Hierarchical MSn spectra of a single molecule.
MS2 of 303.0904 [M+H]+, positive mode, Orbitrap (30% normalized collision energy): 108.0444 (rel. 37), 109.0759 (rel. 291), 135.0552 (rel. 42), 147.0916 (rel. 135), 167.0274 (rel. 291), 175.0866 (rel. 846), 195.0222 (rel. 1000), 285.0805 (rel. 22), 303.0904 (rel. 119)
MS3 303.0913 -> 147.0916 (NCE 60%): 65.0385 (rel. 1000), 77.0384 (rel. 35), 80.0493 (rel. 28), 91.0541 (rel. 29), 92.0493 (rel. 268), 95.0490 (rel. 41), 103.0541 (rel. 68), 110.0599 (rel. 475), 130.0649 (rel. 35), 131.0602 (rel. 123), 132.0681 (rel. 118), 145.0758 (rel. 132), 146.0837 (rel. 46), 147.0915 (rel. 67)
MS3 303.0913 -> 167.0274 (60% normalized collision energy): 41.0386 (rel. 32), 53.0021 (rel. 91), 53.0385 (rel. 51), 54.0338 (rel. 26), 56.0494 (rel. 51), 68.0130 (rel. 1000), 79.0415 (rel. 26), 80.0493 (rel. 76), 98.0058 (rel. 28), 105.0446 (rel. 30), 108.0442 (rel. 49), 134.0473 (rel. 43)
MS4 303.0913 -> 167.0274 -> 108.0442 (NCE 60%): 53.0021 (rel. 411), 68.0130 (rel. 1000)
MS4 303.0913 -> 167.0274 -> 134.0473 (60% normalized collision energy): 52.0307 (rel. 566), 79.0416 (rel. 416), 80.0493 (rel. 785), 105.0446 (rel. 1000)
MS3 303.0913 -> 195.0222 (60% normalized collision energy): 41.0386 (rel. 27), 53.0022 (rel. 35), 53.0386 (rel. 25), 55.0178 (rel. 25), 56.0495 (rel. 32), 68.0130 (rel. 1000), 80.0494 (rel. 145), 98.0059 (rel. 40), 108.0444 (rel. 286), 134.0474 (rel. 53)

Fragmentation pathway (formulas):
C14H15N4O2S+ -(C5H4N2O2S)-> C9H11N2+
C14H15N4O2S+ -(C7H8N2O)-> C7H7N2OS+ -(CHNS)-> C6H6NO+
C14H15N4O2S+ -(C7H8N2O)-> C7H7N2OS+ -(HS)-> C7H6N2O+
C14H15N4O2S+ -(C6H8N2)-> C8H7N2O2S+
- Composition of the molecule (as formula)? C14H14N4O2S
- Propose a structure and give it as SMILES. Cc1ccnc(NC(=O)CC2CSc3nccc(=O)n32)c1
